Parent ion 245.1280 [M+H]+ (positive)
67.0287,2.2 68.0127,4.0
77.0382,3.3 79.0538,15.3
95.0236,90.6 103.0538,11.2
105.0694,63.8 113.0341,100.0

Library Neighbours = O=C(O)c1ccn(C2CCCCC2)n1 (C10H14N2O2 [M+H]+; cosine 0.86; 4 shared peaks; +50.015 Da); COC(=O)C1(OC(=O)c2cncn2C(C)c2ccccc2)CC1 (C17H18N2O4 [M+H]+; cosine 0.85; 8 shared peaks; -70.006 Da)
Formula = C14H16N2O2
Fragments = 113.0341 C4H5N2O2+, 105.0694 C8H9+, 103.0538 C8H7+, 95.0236 C4H3N2O+, 79.0538 C6H7+
Diagnostic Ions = 77.0382 = phenyl
Class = Azoles / Imidazoles
Groups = ester, benzene ring, imidazole
Name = Etomidate
Smiles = CCOC(=O)c1cncn1C(C)c1ccccc1
Instrument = Orbitrap ID-X
Collision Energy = NCE 60%
